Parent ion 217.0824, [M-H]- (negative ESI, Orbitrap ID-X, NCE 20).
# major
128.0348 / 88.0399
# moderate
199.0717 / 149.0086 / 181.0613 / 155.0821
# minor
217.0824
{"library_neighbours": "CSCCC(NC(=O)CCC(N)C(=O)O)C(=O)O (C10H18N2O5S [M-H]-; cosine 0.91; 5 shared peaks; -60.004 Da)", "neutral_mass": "218.0903", "formula": "C8H14N2O5", "fragments": "199.0717 C8H11N2O4-, 128.0348 C5H6NO3-, 88.0399 C3H6NO2-", "neutral_losses": "H2O (water) to 199.0717; C5H7NO3 (pyroglutamic acid) to 88.0399", "class": "Organic acids and derivatives > Carboxylic acids and derivatives > Amino acids, peptides, and analogues", "smiles": "CC(NC(=O)CCC(N)C(=O)O)C(=O)O", "name": "Gamma-Glutamylalanine"}
